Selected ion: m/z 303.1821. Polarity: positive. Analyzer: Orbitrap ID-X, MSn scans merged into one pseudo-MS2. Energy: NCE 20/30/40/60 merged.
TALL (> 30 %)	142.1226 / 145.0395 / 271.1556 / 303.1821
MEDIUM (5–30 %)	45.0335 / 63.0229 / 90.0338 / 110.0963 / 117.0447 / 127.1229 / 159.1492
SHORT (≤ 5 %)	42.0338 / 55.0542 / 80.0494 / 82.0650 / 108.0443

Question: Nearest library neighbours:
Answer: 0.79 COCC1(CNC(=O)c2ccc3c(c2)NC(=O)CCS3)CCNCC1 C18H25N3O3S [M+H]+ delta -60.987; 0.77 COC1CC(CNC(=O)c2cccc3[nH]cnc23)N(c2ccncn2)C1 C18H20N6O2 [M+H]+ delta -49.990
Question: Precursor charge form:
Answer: [M+H]+
Question: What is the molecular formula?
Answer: C16H22N4O2
Question: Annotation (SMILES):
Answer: COCC1(CNC(=O)c2c[nH]c3ncccc23)CCNCC1
